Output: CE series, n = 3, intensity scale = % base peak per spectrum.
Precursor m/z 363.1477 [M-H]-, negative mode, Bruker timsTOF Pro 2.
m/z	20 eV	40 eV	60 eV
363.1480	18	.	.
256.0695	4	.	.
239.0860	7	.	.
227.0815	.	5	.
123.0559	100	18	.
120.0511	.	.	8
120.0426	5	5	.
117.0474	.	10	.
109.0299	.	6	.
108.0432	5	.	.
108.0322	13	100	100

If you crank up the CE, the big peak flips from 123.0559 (C6H7N2O-) to 108.0322 (C5H4N2O-).
FRAGMENTS	123.0559 C6H7N2O-, 108.0322 C5H4N2O-
FORMULA	C20H20N4O3
SMILES	COc1ccc(NC(=O)NCc2ccc(OCc3cccnc3)cc2)cn1
NAME	3-(6-methoxypyridin-3-yl)-1-({4-[(pyridin-3-yl)methoxy]phenyl}methyl)urea
